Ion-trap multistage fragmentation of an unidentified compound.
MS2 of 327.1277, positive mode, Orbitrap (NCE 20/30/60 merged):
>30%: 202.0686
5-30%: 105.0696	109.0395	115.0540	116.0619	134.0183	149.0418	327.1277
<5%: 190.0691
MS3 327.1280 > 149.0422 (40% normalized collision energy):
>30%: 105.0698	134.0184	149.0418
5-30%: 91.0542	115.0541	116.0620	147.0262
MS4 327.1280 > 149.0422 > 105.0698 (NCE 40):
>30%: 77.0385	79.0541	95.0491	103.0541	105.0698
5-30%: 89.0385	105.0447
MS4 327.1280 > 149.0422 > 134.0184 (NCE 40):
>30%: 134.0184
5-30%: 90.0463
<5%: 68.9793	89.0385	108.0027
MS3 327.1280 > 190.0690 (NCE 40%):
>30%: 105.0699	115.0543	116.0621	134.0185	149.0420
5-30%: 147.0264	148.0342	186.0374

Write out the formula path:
C17H19N4OS+ -(C6H7N3O)-> C11H12NS+
1. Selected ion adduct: [M+H]+
2. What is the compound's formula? C17H18N4OS
3. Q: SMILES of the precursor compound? Cc1sc(CCNC(=O)c2ccnn2C)nc1-c1ccccc1
